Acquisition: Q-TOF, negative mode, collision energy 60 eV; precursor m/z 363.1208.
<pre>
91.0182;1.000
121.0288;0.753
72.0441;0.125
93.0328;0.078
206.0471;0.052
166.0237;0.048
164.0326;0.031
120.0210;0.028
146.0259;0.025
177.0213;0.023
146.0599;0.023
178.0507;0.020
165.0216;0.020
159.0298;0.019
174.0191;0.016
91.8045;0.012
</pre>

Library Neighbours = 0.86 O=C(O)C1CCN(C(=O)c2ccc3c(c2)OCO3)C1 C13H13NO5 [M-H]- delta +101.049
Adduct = [M-H]-
Neutral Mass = 364.1271
Formula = C17H20N2O7
Smiles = CC(=O)N(CC(=O)O)CC1CN(C(=O)c2ccc3c(c2)OCO3)CCO1
Name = 2-(N-{[4-(1,3-dioxaindane-5-carbonyl)morpholin-2-yl]methyl}acetamido)acetic acid
